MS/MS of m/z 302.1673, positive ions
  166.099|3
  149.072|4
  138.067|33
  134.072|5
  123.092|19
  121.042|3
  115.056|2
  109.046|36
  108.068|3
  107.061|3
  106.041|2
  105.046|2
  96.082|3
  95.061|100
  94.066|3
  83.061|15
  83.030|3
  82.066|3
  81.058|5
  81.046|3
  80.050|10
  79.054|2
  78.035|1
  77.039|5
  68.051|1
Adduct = [M+H]+
Neutral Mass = 301.1590
Candidate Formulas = C17H20FN3O (+3.3 ppm), C17H23N3S (-4.1 ppm), C14H24FN3OS (-7.9 ppm), C12H23N5O2S (+9.2 ppm); 20 CHNOPSFCl formulas within 10 ppm
Formula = C17H20FN3O
Fragments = 166.099 C8H12N3O+, 149.072 C8H9N2O+, 138.067 C6H8N3O+, 109.046 C7H6F+, 83.061 C4H7N2+
Smiles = c1c(C(=O)NC(C)(C)c2ccccc2F)nn(C)c1C1CC1
Instrument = Bruker timsTOF Pro 2
Collision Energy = 60 eV
